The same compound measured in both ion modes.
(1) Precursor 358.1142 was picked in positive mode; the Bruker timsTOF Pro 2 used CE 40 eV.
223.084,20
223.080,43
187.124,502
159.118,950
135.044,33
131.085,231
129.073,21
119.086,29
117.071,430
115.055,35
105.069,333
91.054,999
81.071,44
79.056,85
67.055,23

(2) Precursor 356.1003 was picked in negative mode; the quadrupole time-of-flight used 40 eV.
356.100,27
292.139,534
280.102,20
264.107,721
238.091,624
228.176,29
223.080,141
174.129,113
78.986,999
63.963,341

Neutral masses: 357.1069 from 358.1142 as [M+H]+; 357.1076 from 356.1003 as [M-H]-.
Determine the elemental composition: C16H23NO4S2. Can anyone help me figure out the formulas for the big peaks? from the [M-H]- precursor, 292.139 C16H22NO2S-, 264.107 C14H18NO2S-, 238.091 C12H16NO2S-, 78.986 CH3O2S-, 63.963 O2S-. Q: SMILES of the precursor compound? O=S1(=O)CCC(NS(=O)(=O)c2ccc(C3CCCCC3)cc2)C1.
